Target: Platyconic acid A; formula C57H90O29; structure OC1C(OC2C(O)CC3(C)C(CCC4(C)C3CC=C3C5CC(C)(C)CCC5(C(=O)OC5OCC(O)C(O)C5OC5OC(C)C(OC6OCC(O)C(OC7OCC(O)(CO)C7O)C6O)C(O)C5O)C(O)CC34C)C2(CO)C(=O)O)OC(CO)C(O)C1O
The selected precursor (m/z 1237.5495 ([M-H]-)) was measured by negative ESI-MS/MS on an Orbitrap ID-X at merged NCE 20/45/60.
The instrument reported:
113.024 (100.0) [C5H5O3-]
131.035 (62.9) [C5H7O4-]
71.014 (61.5) [C3H3O2-]
423.288 (56.3)
485.290 (56.0)
89.024 (54.8) [C3H5O3-]
85.029 (53.9) [C4H5O2-]
101.024 (40.3) [C4H5O3-]
143.035 (32.3) [C6H7O4-]
469.152 (29.5)
337.112 (27.2) [C13H21O10-]
263.076 (26.3) [C10H15O8-]
115.040 (25.1) [C5H7O3-]
205.070 (19.9) [C8H13O6-]
73.029 (19.7) [C3H5O2-]
379.300 (18.8)
